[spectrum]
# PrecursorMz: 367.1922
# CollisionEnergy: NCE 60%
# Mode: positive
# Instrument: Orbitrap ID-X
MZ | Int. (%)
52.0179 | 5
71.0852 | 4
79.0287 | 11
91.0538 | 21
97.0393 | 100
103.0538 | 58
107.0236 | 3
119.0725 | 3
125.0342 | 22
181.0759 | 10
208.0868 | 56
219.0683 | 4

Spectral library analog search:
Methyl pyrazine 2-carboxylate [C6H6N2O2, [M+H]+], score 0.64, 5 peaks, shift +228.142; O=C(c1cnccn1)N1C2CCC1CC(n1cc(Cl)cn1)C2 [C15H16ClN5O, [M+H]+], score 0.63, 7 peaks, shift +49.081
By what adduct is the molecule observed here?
[M+H-H2O]+
What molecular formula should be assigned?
C19H25BN4O4
Annotated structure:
CC(C)CC(NC(=O)C(Cc1ccccc1)NC(=O)c1cnccn1)B(O)O
Best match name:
Bortezomib
